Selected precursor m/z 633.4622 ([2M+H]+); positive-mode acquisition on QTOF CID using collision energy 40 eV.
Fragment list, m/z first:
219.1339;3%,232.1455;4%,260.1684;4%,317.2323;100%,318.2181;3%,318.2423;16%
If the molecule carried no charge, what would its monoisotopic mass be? 316.2263
Which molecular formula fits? C18H28N4O
What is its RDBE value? 7
Translate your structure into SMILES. CC(C)C1CN(C)CCN1C(=O)c1cc(N2CCCC2)ccn1
Which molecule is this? 4-methyl-2-(propan-2-yl)-1-[4-(pyrrolidin-1-yl)pyridine-2-carbonyl]piperazine
